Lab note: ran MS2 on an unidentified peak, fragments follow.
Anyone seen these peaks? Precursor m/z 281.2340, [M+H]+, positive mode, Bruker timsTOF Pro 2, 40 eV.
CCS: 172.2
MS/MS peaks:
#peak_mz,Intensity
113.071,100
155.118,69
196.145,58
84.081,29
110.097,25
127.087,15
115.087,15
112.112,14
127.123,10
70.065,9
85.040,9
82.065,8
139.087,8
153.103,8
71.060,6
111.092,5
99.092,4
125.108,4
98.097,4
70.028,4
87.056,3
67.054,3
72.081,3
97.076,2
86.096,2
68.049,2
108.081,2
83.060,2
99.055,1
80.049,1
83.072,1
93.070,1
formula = C15H28N4O
smiles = CCN(CCNC(=O)N1CCN(C2CC2)CC1)C1CC1
